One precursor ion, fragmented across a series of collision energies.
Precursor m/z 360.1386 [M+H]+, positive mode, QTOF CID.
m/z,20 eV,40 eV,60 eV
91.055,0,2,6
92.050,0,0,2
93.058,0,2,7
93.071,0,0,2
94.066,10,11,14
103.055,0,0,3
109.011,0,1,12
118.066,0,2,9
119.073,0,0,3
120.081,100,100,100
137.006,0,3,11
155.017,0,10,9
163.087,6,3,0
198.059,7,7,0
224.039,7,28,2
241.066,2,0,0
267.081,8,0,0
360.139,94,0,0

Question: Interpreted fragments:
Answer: 224.039 C10H10NO3S+, 137.006 C7H5OS+, 120.081 C8H10N+, 109.011 C6H5S+, 94.066 C6H8N+
Question: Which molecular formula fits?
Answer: C18H21N3O3S
Question: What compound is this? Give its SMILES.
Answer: CC(Cc1ccncc1)NC(=O)N1CCS(=O)(=O)c2ccccc2C1
